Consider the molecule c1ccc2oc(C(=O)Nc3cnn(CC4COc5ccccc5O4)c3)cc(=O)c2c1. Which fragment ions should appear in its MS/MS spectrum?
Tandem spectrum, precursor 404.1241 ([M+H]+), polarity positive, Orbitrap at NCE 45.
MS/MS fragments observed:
91.054 (383) [C7H7+]
93.069 (134) [C7H9+]
103.054 (163) [C8H7+]
107.049 (253) [C7H7O+]
109.028 (258) [C6H5O2+]
119.049 (590) [C8H7O+]
121.028 (813) [C7H5O2+]
121.064 (411) [C8H9O+]
147.044 (151) [C9H7O2+]
149.059 (551) [C9H9O2+]
250.097 (159) [C15H12N3O+]
254.056 (374) [C13H8N3O3+]
256.072 (296) [C13H10N3O3+]
266.093 (191) [C15H12N3O2+]
267.101 (175)
278.093 (245) [C16H12N3O2+]
294.088 (1000) [C16H12N3O3+]
295.095 (435)
296.103 (410) [C16H14N3O3+]
404.125 (336) [C22H18N3O5+]
